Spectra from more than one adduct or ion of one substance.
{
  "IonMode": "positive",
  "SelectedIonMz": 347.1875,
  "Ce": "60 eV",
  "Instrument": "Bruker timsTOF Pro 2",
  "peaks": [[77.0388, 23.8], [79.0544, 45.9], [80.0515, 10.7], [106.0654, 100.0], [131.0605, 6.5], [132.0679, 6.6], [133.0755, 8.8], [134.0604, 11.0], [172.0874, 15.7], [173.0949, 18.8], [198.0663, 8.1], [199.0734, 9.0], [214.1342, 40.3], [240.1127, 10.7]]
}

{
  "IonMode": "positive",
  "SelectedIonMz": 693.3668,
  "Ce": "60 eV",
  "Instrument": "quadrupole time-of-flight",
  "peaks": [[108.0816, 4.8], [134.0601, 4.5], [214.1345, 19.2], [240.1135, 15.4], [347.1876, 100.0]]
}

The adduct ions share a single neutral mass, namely 346.1802 from 347.1875 as [M+H]+; 346.1798 from 693.3668 as [2M+H]+.
FORMULA	C21H22N4O
FRAGMENTS	from the [2M+H]+ precursor, 347.1876 C21H23N4O+, 240.1135 C14H14N3O+, 214.1345 C13H16N3+, 134.0601 C8H8NO+, 108.0816 C7H10N+
SMILES	O=C(Nc1cccc(-c2cn3c(n2)CCCC3)c1)c1cc[nH]c1C1CC1
